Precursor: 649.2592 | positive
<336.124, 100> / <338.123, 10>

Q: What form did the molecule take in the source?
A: [2M+Na]+
Q: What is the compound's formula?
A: C15H23NO4S
Q: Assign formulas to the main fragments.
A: 336.124 C15H23NNaO4S+
Q: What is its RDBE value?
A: 5
Q: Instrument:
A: Bruker timsTOF Pro 2
Q: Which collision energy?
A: stepped 20/40/60 eV
Q: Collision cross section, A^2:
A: 259.0
